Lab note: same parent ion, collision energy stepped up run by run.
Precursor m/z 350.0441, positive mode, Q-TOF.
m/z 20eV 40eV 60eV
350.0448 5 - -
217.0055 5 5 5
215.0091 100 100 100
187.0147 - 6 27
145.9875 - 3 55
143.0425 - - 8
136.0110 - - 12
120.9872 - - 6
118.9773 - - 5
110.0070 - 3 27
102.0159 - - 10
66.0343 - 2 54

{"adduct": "[M+H]+", "fragments": "215.0091 C8H5F2N2OS+, 66.0343 C4H4N+", "formula": "C12H13F2N3O3S2", "smiles": "Cn1nc(C(F)F)c2cc(C(=O)NC3CCS(=O)(=O)C3)sc21"}
